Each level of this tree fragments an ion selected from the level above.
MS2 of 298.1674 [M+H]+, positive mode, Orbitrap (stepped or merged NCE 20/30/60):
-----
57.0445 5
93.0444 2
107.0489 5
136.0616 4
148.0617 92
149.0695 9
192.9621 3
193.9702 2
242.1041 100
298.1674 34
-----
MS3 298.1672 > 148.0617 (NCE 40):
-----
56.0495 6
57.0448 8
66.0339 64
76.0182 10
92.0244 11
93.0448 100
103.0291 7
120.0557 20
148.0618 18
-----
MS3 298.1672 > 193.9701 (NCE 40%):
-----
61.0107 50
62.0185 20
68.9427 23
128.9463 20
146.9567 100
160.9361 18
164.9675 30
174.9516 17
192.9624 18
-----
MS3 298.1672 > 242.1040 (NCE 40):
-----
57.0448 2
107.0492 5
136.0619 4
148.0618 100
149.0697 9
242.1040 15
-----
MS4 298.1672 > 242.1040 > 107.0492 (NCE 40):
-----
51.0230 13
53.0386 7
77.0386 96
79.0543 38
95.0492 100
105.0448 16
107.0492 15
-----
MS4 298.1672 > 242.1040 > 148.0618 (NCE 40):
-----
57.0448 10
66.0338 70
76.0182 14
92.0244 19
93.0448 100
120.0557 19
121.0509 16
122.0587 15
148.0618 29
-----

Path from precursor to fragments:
C16H20N5O+ -(C10H14O)-> C6H6N5+
C16H20N5O+ -(C4H8)-> C12H12N5O+ -(C5H5N5)-> C7H7O+
C16H20N5O+ -(C4H8)-> C12H12N5O+ -(C6H6O)-> C6H6N5+
formula	C16H19N5O
smiles	CC(C)(C)n1nc(Cc2ccccc2O)c2c(N)ncnc21
name	2OH-BNPP1
